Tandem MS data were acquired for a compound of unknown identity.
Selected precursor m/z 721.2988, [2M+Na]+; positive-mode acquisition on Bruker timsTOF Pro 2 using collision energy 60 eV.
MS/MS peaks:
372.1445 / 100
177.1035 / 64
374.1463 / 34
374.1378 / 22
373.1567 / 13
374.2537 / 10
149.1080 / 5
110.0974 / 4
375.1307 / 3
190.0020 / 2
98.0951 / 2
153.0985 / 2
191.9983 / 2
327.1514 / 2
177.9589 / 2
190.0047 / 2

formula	C18H24ClN3O2
smiles	NC(=O)C1(N2CCCCC2)CCN(C(=O)c2ccccc2Cl)CC1
